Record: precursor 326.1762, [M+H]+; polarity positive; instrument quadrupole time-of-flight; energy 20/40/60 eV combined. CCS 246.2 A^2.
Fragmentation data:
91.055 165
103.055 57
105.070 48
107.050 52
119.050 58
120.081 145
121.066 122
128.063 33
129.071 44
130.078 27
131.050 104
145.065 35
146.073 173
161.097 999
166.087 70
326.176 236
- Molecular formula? C20H23NO3
- Substructures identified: carboxylic acid; methoxy; secondary amine; benzene ring
- Predicted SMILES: COc1cccc2c1CCC(NC(Cc1ccccc1)C(=O)O)C2
